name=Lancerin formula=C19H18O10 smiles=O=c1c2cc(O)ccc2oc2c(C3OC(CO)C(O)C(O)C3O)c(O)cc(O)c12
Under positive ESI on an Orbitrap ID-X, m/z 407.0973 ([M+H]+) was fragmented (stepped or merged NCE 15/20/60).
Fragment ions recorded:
strong [30-100%]	241.0503; 257.0450; 287.0559; 311.0558
medium [5-30%]	213.0552; 255.0660; 269.0454; 283.0612; 341.0666; 353.0663; 371.0772; 389.0885
